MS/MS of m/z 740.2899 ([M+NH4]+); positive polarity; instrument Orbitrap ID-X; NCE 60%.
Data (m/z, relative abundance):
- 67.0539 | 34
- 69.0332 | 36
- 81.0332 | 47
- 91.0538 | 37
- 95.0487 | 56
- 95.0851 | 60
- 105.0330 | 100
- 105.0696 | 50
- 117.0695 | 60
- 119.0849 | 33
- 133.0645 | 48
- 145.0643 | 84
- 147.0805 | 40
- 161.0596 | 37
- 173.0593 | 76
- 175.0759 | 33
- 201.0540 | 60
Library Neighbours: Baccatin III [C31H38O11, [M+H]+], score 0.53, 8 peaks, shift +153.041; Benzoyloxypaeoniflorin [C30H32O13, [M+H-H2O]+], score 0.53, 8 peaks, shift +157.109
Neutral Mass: 722.2575
Formula: C38H42O14
Fragments: 105.0330 C7H5O+; 95.0487 C6H7O+; 81.0332 C5H5O+
Np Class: Terpenoids; Diterpenoids
Name: Kansuinine B
Smiles: C=C1C(OC(=O)c2ccccc2)C(O)C(=O)C(C)(C)C2OC2C(C)C(=O)C2(OC(C)=O)C(C1OC(=O)c1ccccc1)C(OC(C)=O)C(C)(O)C2O
Main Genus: Euphorbia
